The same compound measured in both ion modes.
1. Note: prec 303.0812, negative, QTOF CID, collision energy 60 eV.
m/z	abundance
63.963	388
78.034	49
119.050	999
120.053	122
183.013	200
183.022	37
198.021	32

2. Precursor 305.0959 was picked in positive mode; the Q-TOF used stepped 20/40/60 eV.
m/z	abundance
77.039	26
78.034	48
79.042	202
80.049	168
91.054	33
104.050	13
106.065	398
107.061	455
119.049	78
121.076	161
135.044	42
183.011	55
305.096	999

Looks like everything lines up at 304.0885 from 303.0812 as [M-H]-; 304.0886 from 305.0959 as [M+H]+ neutral.
Which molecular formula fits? C15H16N2O3S
Major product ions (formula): from the [M+H]+ precursor, 121.076 C7H9N2+, 107.061 C6H7N2+, 106.065 C7H8N+, 80.049 C5H6N+, 79.042 C5H5N+
Structure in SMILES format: CC(NS(=O)(=O)c1ccc2c(c1)CCO2)c1cccnc1
